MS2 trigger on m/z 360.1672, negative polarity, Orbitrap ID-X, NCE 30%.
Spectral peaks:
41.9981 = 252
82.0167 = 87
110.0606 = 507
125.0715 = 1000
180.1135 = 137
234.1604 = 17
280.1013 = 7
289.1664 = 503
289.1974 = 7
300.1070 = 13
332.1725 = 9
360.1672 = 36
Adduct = [M-H]-
Neutral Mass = 361.1750
Formula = C17H23N5O4
Precursor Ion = C17H22N5O4-
Smiles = CC(C)c1cc(NC(=O)C(=O)Nc2cc(C3CCCOC3)nn2C)no1
